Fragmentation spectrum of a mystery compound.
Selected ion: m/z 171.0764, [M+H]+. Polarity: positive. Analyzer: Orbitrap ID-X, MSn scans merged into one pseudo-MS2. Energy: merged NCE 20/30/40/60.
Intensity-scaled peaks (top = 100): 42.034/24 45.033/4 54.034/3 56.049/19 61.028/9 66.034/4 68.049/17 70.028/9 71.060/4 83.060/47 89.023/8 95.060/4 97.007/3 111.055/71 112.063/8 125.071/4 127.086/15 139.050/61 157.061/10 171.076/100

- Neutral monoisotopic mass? 170.0691
- Determine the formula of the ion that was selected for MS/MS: C7H11N2O3+
- MS2 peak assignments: 157.061 C6H9N2O3+; 139.050 C6H7N2O2+; 127.086 C6H11N2O+; 112.063 C5H8N2O+; 111.055 C5H7N2O+; 89.023 C3H5O3+; 83.060 C4H7N2+; 61.028 C2H5O2+
- Deduce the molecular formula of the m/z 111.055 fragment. C5H7N2O+
- Identify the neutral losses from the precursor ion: CH4O (methanol) to 139.050, CO2 (carbon dioxide) to 127.086
- Neutral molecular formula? C7H10N2O3
- how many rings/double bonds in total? 4
- Key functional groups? carboxylic acid; methoxy; pyrazole
- Any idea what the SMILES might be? COC(C(=O)O)c1cnn(C)c1
- Annotated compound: 2-methoxy-2-(1-methyl-1H-pyrazol-4-yl)acetic acid
